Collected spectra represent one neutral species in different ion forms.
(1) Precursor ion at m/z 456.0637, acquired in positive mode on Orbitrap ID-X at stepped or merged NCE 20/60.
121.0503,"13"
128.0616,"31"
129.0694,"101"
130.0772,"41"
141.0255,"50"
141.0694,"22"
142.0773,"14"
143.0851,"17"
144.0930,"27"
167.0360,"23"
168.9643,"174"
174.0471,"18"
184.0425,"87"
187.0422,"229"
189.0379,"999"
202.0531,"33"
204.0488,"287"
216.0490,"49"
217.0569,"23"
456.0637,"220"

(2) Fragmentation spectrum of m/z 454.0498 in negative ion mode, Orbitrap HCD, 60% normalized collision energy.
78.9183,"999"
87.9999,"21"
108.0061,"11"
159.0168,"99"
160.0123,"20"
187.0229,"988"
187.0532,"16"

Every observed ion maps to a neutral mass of 455.0564 from 456.0637 as [M+H]+; 455.0571 from 454.0498 as [M-H]-.
Q: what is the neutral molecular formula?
C18H17BrF3N5O
Top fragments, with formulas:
from the [M-H]- precursor, 187.0229 C6H2F3N4-, 78.9183 Br-
Structure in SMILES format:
FC(F)(F)c1nnc2ccc(NCC3(c4cccc(Br)c4)CCOCC3)nn12
